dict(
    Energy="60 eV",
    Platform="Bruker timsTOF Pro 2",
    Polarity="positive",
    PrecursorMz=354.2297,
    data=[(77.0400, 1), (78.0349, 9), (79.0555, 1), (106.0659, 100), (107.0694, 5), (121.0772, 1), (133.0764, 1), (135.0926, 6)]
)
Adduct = [M+H]+
Formula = C20H27N5O
Smiles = CC(NCC1CCC(=O)N(C2CC2)C1c1cnn(C)c1)c1ccccn1
